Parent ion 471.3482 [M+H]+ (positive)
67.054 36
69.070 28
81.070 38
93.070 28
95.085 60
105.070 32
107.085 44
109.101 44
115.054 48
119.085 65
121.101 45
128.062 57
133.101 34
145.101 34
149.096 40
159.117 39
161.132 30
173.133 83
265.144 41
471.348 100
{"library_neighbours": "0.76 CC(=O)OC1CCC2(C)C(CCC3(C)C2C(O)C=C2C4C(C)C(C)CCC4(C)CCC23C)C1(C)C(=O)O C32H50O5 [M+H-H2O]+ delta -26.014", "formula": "C30H46O4", "instrument": "Orbitrap ID-X, MSn scans merged into one pseudo-MS2", "collision_energy": "NCE 20/40/45/60 merged"}
